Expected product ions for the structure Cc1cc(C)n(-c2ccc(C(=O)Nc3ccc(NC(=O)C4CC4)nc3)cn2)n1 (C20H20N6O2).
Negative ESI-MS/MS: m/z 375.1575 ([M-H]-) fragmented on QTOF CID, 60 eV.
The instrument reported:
95.0617 100 C5H7N2-
106.0409 6 C5H4N3-
109.0404 5
134.0365 21 C6H4N3O-
172.0888 5 C10H10N3-
202.0627 5 C10H8N3O2-
